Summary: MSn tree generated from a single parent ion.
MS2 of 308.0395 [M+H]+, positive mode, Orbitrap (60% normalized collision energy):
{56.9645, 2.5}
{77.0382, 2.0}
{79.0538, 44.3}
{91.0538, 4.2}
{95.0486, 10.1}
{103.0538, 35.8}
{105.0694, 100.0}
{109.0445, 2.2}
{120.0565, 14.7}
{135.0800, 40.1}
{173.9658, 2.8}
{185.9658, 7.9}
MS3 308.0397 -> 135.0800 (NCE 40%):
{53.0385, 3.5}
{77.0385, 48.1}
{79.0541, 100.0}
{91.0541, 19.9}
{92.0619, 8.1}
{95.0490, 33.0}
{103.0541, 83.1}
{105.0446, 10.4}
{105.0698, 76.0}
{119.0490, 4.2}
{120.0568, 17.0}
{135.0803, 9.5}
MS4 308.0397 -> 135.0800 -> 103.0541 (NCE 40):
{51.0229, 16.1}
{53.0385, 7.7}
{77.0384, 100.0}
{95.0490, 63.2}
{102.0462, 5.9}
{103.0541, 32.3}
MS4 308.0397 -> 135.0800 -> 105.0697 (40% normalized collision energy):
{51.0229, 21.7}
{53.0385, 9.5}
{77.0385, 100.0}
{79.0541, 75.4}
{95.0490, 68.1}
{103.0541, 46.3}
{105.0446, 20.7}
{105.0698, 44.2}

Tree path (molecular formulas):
C13H15BrN3O+ -(C4H4BrN3)-> C9H11O+ -(CH4O)-> C8H7+
C13H15BrN3O+ -(C4H4BrN3)-> C9H11O+ -(CH2O)-> C8H9+
{"formula": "C13H14BrN3O", "smiles": "COc1cccc(CCNc2ncc(Br)cn2)c1", "name": "5-bromo-N-[2-(3-methoxyphenyl)ethyl]pyrimidin-2-amine"}
